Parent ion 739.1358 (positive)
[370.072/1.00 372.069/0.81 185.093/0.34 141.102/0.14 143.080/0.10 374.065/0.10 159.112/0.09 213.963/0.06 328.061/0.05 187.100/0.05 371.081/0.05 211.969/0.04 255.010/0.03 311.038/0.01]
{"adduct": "[2M+H]+", "formula": "C16H17Cl2N3O3", "fragments": "370.072 C16H18Cl2N3O3+; 185.093 C8H13N2O3+; 159.112 C7H15N2O2+; 143.080 C6H11N2O2+; 141.102 C7H13N2O+", "smiles": "CC(=O)NCC1CN(C(=O)c2[nH]c3ccc(Cl)cc3c2Cl)CCO1", "instrument": "Bruker timsTOF Pro 2", "collision_energy": "40 eV", "ccs": "245.8"}
